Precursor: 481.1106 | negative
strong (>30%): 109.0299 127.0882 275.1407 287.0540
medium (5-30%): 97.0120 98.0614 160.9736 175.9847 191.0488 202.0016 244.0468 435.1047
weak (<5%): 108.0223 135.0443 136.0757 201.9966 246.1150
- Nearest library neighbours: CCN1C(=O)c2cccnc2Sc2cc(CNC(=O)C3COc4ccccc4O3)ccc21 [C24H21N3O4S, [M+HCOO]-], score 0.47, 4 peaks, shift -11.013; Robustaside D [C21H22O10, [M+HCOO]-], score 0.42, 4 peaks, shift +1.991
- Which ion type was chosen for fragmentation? [M+HCOO]-
- Which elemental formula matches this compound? C20H24N2O5S2
- Identify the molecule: N-[(2,3-dihydro-1,4-benzodioxin-2-yl)methyl]-1-[(5-methylthiophen-2-yl)sulfonyl]piperidine-3-carboxamide
- SMILES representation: c1(C)ccc(S(=O)(=O)N2CCCC(C(=O)NCC3COc4ccccc4O3)C2)s1
- Which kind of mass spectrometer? Bruker timsTOF Pro 2
- CE: 40 eV
- Collision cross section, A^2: 208.9
